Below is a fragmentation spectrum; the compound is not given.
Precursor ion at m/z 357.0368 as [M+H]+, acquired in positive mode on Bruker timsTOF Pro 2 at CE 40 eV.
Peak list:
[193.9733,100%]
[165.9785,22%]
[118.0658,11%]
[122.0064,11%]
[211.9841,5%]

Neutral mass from [M+H]+: 357.0368 - 1.0073 = 356.0295 Da.
Taking C17H12N2O3S2 from the 164 candidates at 10 ppm (+1.7 ppm error, RDBE 13).
Here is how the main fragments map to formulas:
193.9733 C8H4NOS2+, loss of C9H9NO2
165.9785 C7H4NS2+, loss of C10H9NO3
118.0658 C8H8N+, loss of C9H5NO3S2
Interpreted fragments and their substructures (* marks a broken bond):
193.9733 *C(=O)c1csc(-c2ccsc2)n1
165.9785 *c1csc(-c2ccsc2)n1
118.0658 *C1CN(*)c2ccccc21
What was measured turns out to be O=C(O)C1CN(C(=O)c2csc(-c3ccsc3)n2)c2ccccc21, i.e. C17H12N2O3S2.
